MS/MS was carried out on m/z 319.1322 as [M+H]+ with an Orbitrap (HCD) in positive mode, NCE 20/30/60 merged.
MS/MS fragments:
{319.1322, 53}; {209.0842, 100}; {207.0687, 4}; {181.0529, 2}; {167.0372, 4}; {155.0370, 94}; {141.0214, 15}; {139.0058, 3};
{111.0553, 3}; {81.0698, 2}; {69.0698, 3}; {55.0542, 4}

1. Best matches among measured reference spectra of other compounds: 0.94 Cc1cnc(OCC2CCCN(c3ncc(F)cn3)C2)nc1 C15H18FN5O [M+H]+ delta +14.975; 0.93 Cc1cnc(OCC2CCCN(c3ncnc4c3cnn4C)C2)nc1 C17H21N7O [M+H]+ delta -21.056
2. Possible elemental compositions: C13H22N2O5S (-0.1 ppm), C8H21Cl2FN8 (-0.3 ppm), C16H19ClN4O (+0.6 ppm); 26 CHNOPSFCl formulas within 5 ppm
3. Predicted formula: C16H19ClN4O
4. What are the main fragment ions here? 209.0842 C11H14ClN2+, 155.0370 C7H8ClN2+, 141.0214 C6H6ClN2+
5. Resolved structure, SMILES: Cc1cnc(OCC2CCCN(c3ccncc3Cl)C2)nc1
